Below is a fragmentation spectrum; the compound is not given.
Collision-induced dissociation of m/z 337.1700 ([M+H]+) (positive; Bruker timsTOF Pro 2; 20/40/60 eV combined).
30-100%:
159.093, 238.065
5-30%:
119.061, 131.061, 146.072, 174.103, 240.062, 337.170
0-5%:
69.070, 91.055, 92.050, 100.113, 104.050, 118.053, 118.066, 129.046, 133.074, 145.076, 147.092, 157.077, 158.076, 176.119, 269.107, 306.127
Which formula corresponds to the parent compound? C16H24N4O2S. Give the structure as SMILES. CCn1c(CNS(=O)(=O)N(C)C(C)C2CC2)nc2ccccc21.
